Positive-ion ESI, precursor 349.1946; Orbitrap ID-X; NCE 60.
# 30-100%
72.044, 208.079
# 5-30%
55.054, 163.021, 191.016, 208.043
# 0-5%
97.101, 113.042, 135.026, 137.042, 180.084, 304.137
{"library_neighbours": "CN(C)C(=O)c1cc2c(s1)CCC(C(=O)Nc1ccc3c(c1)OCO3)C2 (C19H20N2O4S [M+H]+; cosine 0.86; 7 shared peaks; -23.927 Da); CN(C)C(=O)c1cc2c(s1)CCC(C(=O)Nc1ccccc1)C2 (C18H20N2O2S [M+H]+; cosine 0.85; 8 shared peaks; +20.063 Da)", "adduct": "[M+H]+", "formula": "C19H28N2O2S", "precursor_ion": "C19H29N2O2S+", "smiles": "CN(C)C(=O)c1cc2c(s1)CCC(C(=O)NC1CCCCCC1)C2", "name": "N5-CYCLOHEPTYL-N2,N2-DIMETHYL-4,5,6,7-TETRAHYDRO-1-BENZOTHIOPHENE-2,5-DICARBOXAMIDE"}
